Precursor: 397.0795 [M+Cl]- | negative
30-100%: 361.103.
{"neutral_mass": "362.1100", "formula": "C18H19FN2O3S", "precursor_ion": "C18H19ClFN2O3S-", "fragments": "361.103 C18H18FN2O3S-", "smiles": "Cc1cc(C(=O)Nc2ccc(S(=O)(=O)N3CCCC3)cc2)ccc1F", "instrument": "Orbitrap ID-X", "collision_energy": "NCE 20"}
